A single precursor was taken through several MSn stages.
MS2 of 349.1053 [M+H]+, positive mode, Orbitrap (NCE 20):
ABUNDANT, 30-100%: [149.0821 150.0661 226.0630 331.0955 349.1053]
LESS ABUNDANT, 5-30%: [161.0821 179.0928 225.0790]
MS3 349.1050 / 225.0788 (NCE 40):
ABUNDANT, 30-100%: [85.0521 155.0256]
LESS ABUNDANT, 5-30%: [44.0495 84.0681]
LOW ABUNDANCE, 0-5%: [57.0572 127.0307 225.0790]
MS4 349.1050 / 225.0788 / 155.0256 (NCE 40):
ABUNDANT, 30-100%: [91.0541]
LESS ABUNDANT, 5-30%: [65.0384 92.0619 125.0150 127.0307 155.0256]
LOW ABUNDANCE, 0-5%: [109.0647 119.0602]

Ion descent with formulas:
C16H18ClN4O3+, minus C5H4N2O2 gives C11H14ClN2O+, minus C3H6N2 gives C8H8ClO+
Question: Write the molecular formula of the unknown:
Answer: C16H17ClN4O3
Question: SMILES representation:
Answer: Cc1cc(OCC(=O)NCCNC(=O)c2cnccn2)ccc1Cl
